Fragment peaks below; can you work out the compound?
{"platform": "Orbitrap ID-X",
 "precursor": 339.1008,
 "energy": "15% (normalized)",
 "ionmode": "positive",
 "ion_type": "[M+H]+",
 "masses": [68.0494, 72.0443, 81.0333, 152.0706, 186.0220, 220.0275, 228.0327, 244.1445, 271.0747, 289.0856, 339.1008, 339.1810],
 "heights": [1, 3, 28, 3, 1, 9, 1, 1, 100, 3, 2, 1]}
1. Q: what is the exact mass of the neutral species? 338.0936
2. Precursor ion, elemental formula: C15H19N2O5S+
3. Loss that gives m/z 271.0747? C4H4O
4. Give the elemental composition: C15H18N2O5S
5. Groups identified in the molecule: amide, sulfonamide, furan
6. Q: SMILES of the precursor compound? CN(C)C(=O)c1ccc(S(=O)(=O)N(Cc2ccco2)C2CC2)o1
